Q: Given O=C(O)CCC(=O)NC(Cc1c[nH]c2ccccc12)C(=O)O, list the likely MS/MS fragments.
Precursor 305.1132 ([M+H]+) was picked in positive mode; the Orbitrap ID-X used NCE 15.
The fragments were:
mzs: [101.0232, 130.0651, 159.0916, 187.0865, 188.0705, 205.0970, 241.0969, 259.1072, 269.0918, 287.1024, 305.1131]
intensities: [4, 28, 24, 9, 93, 37, 12, 100, 17, 51, 22]
ann: ["C4H5O3+", "C9H8N+", "C10H11N2+", "C11H11N2O+", "C11H10NO2+", "C11H13N2O2+", "C14H13N2O2+", "C14H15N2O3+", "C15H13N2O3+", "C15H15N2O4+", "C15H17N2O5+"]
